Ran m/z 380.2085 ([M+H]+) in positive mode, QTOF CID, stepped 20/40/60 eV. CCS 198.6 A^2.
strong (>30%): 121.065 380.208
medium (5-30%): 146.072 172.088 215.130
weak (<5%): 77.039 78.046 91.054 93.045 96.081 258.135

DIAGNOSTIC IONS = 121.065 = methoxybenzyl, 91.054 = benzyl/tropylium, 77.039 = phenyl
FORMULA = C21H25N5O2
RDBE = 12
GROUPS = amide, methoxy, tertiary amine, benzene ring, pyridine, piperidine
SMILES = COc1ccc(CNC(=O)CN2CCCC(c3nnc4ccccn34)C2)cc1
NAME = N-[(4-methoxyphenyl)methyl]-2-(3-{[1,2,4]triazolo[4,3-a]pyridin-3-yl}piperidin-1-yl)acetamide
